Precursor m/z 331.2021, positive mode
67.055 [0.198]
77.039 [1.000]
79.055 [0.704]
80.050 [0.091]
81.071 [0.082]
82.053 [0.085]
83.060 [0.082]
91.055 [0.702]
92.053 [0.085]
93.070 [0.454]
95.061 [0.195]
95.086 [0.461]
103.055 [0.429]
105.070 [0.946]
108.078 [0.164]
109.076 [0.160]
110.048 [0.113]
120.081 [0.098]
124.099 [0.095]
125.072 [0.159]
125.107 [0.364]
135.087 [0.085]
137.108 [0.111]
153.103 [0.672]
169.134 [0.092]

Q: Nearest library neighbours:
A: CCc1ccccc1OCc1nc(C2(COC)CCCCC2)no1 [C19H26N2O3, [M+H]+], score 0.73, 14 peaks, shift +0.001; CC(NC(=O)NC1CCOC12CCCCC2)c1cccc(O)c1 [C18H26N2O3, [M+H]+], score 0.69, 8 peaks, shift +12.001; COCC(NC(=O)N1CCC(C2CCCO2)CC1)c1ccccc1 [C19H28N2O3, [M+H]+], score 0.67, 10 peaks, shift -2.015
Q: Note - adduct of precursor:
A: [M+H]+
Q: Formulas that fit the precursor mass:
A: C11H28ClFN6O2 (+0.6 ppm), C12H26N8OS (-0.6 ppm), C19H26N2O3 (+1.5 ppm), C16H30ClF3O (+3.3 ppm), C16H30N2O3S (-8.8 ppm); 25 CHNOPSFCl formulas within 10 ppm
Q: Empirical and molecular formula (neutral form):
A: C19H26N2O3
Q: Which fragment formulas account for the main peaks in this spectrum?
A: 105.070 C8H9+, 79.055 C6H7+, 77.039 C6H5+
Q: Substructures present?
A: methoxy, benzene ring
Q: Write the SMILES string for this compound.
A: c1(OCc2nc(C3(COC)CCCCC3)no2)cc(C)cc(C)c1
Q: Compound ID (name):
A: 5-[(3,5-dimethylphenoxy)methyl]-3-[1-(methoxymethyl)cyclohexyl]-1,2,4-oxadiazole
Q: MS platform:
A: Bruker timsTOF Pro 2
Q: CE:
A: 60 eV
Q: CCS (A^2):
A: 180.7
